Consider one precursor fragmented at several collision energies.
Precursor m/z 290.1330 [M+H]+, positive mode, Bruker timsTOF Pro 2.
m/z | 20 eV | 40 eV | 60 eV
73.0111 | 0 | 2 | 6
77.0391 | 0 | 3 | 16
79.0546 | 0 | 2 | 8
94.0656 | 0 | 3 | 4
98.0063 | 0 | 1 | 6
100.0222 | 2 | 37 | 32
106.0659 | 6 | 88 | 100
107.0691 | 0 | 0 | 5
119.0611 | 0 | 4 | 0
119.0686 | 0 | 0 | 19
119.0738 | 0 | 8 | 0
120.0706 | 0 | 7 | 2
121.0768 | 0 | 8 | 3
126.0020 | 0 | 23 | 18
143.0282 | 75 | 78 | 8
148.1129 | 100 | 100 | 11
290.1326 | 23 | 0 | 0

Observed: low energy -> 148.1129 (C10H14N+) base peak; high energy -> 106.0659 (C7H8N+) base peak.
{"fragments": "148.1129 C10H14N+, 143.0282 C5H7N2OS+, 126.0020 C5H4NOS+, 106.0659 C7H8N+, 100.0222 C4H6NS+, 77.0391 C6H5+", "formula": "C15H19N3OS", "smiles": "CCCNc1ccc(CNC(=O)c2scnc2C)cc1"}
